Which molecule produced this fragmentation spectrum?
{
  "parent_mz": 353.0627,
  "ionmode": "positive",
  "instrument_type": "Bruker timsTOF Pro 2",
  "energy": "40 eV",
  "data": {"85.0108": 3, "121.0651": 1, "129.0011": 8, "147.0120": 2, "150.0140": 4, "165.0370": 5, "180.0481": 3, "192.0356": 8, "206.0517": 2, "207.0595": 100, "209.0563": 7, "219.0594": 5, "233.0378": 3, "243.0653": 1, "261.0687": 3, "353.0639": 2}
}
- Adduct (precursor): [M+H]+
- formula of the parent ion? C15H17N2O4S2+
- Interpreted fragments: 219.0594 C11H11N2OS+, 207.0595 C10H11N2OS+, 192.0356 C9H8N2OS+, 129.0011 C5H5O2S+
- Anyone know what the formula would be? C15H16N2O4S2
- how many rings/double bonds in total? 9
- Any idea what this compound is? N-[4-(4-methoxyphenyl)-1,3-thiazol-2-yl]-1,1-dioxo-1lambda6-thiolane-3-carboxamide
- Write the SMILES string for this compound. COc1ccc(-c2csc(NC(=O)C3CCS(=O)(=O)C3)n2)cc1
